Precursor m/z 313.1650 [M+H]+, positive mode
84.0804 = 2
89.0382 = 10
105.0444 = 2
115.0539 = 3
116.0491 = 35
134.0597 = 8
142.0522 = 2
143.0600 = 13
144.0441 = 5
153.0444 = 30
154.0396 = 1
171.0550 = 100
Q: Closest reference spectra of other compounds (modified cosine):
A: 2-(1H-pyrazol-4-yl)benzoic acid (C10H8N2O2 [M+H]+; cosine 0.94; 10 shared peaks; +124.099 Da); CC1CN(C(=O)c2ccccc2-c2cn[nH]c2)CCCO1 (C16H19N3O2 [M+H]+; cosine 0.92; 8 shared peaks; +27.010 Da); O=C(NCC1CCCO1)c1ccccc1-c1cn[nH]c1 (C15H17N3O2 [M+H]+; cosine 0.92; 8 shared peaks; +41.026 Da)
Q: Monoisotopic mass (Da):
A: 312.1586
Q: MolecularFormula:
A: C17H20N4O2
Q: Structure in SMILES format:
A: CC(=O)N1CCC(NC(=O)c2ccccc2-c2cn[nH]c2)CC1
Q: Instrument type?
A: Orbitrap ID-X
Q: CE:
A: NCE 60
